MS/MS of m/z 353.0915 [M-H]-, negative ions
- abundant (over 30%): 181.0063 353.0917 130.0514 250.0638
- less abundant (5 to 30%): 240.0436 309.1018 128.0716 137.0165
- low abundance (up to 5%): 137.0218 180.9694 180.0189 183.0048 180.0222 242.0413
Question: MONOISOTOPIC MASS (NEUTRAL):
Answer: 354.0982
Question: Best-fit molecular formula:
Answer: C16H19ClN2O5
Question: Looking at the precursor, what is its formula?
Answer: C16H18ClN2O5-
Question: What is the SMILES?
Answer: CC(=O)NC(CC(=O)N1CCOCC1C(=O)O)c1ccc(Cl)cc1
Question: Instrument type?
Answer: Bruker timsTOF Pro 2
Question: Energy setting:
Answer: 20/40/60 eV combined
Question: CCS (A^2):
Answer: 181.0
